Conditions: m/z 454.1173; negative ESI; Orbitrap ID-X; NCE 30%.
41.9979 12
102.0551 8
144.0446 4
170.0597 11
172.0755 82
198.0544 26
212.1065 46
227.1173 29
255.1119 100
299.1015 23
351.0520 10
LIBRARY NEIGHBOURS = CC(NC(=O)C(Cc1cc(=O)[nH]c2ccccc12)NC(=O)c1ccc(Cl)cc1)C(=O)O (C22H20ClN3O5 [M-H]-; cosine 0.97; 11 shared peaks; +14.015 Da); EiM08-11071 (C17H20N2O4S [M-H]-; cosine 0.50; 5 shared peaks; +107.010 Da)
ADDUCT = [M-H]-
FORMULA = C23H22ClN3O5
SMILES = CCC(NC(=O)C(Cc1cc(=O)[nH]c2ccccc12)NC(=O)c1ccc(Cl)cc1)C(=O)O
